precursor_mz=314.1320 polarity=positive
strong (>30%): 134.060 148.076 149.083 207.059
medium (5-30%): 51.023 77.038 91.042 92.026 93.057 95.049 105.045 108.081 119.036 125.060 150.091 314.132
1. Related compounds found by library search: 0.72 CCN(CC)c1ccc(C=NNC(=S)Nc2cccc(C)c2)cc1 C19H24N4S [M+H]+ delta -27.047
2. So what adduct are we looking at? [M+H]+
3. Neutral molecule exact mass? 313.1249
4. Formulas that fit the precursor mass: C17H19N3OS (-0.5 ppm), C11H18F3N3O4 (-0.7 ppm), C15H21FNO3P (+1.3 ppm), C12H19F4N3S (+3.6 ppm), C14H20FN3O2S (-4.2 ppm); 16 CHNOPSFCl formulas within 5 ppm
5. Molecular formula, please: C17H19N3OS
6. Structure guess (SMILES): c1cc(C(C)=NNC(=S)Nc2cccc(C)c2)ccc1OC
7. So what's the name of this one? (2E)-2-[1-(4-methoxyphenyl)ethylidene]-N-(3-methylphenyl)hydrazinecarbothioamide
8. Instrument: Orbitrap ID-X, MSn scans merged into one pseudo-MS2
9. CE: NCE 20/30/40/60 merged
